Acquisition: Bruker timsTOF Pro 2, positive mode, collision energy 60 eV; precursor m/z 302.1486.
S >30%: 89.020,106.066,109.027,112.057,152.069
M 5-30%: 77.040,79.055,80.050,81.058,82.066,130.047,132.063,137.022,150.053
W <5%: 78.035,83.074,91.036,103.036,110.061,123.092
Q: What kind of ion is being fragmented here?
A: [M+H]+
Q: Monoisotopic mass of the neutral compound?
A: 301.1402
Q: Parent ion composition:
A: C14H19F3N3O+
Q: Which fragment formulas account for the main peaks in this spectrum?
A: 152.069 C6H9F3N+, 109.027 C4H4F3+, 89.020 C4H3F2+
Q: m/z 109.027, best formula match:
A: C4H4F3+
Q: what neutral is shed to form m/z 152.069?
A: C8H10N2O
Q: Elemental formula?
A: C14H18F3N3O
Q: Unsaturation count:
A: 6
Q: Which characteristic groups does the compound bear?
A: amide; tertiary amine; pyridine; pyrrolidine; trifluoromethyl
Q: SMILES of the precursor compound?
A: Cc1cccnc1CNC(=O)C1CN(C)CC1C(F)(F)F
